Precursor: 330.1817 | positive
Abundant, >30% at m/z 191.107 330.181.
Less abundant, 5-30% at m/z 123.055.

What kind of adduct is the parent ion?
[M+H]+
Formulas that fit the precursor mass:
C18H23N3O3 (+1.5 ppm), C10H27N5O5S (+3.4 ppm), C13H24ClN7O (+4.1 ppm), C16H20FN7 (-6.1 ppm), C11H28N3O6P (+8.7 ppm); 35 CHNOPSFCl formulas within 10 ppm
What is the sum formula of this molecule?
C18H23N3O3
Write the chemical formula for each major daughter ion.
191.107 C12H15O2+; 123.055 C6H7N2O+
Report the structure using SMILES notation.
C=CCc1cc(CNC(=O)c2cnn(C)c2C)cc(OC)c1OC
Which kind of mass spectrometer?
Bruker timsTOF Pro 2
Which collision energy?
20 eV
CCS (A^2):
185.7
